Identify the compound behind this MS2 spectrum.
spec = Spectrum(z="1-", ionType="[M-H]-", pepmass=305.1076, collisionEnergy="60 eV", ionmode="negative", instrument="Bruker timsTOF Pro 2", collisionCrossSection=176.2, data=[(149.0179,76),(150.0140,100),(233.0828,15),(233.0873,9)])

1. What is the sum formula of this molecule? C14H18N4O2S
2. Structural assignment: CCOC(=O)N1CCC(Nc2ncnc3ccsc23)CC1
3. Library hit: ethyl 4-({thieno[3,2-d]pyrimidin-4-yl}amino)piperidine-1-carboxylate
